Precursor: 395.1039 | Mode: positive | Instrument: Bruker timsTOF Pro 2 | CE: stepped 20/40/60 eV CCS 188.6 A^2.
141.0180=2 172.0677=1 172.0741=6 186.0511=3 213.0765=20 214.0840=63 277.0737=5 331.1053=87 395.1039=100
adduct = [M+Na]+
formula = C19H20N2O4S
fragments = 331.1053 C18H16N2NaO3+; 214.0840 C11H13NNaO2+; 213.0765 C11H12NNaO2+; 172.0741 C9H11NNaO+
groups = amide; nitrile; benzene ring; furan
smiles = CS(=O)C1(CNC(=O)c2ccc(COc3ccccc3C#N)o2)CCC1
name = 5-[(2-cyanophenoxy)methyl]-N-[(1-methanesulfinylcyclobutyl)methyl]furan-2-carboxamide
